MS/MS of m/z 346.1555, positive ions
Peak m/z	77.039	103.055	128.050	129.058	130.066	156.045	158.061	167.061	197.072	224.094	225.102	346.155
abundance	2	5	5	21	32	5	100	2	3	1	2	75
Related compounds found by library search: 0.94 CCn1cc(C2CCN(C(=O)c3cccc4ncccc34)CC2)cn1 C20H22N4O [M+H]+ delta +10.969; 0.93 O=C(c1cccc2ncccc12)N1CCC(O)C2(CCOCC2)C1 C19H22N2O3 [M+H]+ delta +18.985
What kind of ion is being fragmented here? [M+H]+
Formula: C21H19N3O2
Main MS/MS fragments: 197.072 C12H9N2O+; 158.061 C10H8NO+; 156.045 C10H6NO+; 130.066 C9H8N+; 129.058 C9H7N+; 128.050 C9H6N+
Hydrogen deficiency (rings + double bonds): 14
Does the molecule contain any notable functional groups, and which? amide, benzene ring, pyridine, pyrrolidine
What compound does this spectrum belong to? N-phenyl-1-(quinoline-5-carbonyl)pyrrolidine-2-carboxamide
What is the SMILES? c12cccc(C(=O)N3CCCC3C(=O)Nc3ccccc3)c1cccn2
Instrument: Bruker timsTOF Pro 2
CE: stepped 20/40/60 eV
CCS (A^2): 186.7
